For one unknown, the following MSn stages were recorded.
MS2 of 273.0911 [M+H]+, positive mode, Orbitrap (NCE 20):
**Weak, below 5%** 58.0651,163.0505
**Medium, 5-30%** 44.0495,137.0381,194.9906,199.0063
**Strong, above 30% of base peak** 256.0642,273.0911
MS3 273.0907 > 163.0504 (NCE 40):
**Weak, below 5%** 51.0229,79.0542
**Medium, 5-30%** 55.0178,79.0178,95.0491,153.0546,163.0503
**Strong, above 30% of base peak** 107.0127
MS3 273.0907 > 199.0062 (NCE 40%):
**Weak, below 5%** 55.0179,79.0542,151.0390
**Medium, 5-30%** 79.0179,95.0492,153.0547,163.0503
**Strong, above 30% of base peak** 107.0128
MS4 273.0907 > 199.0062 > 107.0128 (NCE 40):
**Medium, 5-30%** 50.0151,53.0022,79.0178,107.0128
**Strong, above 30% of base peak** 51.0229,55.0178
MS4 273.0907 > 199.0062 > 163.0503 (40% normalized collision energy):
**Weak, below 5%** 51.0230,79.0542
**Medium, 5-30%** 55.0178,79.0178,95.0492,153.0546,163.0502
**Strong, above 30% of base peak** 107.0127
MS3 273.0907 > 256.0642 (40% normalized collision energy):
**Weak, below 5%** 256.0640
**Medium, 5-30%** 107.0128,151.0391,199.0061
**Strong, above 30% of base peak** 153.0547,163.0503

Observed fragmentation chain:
C11H17N2O4S+ -(C3H10N2)-> C8H7O4S+ -(C2H4O2S)-> C6H3O2+
C11H17N2O4S+ -(H3N)-> C11H14NO4S+
Q: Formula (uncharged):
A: C11H16N2O4S
Q: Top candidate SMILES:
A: CN(CCN)S(=O)(=O)c1ccc2c(c1)OCCO2
